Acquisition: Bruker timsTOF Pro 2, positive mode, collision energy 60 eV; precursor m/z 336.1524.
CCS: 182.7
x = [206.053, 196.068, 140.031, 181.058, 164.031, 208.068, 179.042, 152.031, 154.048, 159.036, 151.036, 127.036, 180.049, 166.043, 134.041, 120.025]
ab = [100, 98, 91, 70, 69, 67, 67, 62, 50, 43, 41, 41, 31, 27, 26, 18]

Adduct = [M+H]+
Neutral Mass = 335.1445
Precursor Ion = C17H20F2N3O2+
Fragments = 206.053 C10H6F2N3+, 196.068 C9H8F2N3+, 181.058 C9H7F2N2+
Formula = C17H19F2N3O2
Groups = amide; benzene ring; pyrazole; aryl fluoride
Smiles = O=C(COC1CCCCC1)Nc1cc(-c2c(F)cccc2F)[nH]n1
